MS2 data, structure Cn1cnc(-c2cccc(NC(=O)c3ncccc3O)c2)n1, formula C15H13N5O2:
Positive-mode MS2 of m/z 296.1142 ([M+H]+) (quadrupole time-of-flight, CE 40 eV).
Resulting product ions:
- 66.034 (2) [C4H4N+]
- 94.029 (60) [C5H4NO+]
- 117.045 (2)
- 119.061 (6)
- 122.024 (9) [C6H4NO2+]
- 134.072 (9)
- 158.072 (12) [C9H8N3+]
- 175.099 (100) [C9H11N4+]
- 201.078 (4) [C10H9N4O+]
- 278.104 (8) [C15H12N5O+]
Collision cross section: 175.3
